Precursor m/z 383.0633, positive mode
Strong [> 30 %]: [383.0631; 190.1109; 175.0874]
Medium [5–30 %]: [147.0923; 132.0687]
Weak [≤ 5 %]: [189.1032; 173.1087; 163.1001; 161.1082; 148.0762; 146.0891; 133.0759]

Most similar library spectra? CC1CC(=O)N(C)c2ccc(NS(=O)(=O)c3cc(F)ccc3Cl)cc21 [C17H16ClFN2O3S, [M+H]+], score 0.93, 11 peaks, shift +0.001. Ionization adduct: [M+H]+. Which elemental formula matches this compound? C17H16ClFN2O3S. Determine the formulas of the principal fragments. 148.0762 C9H10NO+, 133.0759 C8H9N2+, 132.0687 C8H8N2+. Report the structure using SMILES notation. CC1CC(=O)N(C)c2ccc(NS(=O)(=O)c3ccc(Cl)c(F)c3)cc21. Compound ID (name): 4-chloro-N-(1,4-dimethyl-2-oxo-1,2,3,4-tetrahydroquinolin-6-yl)-3-fluorobenzene-1-sulfonamide. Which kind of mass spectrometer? Bruker timsTOF Pro 2. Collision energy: 20/40/60 eV combined. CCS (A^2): 190.2.
